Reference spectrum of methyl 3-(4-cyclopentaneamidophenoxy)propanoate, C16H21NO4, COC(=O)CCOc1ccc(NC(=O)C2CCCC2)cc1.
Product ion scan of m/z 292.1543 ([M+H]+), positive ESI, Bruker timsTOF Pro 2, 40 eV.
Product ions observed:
**Large (> 30 %)** 69.0700, 94.0652, 122.0605, 164.0712
**Medium (5–30 %)** 77.0387, 92.0495, 109.0525
**Small (≤ 5 %)** 97.0649
CCS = 171.5
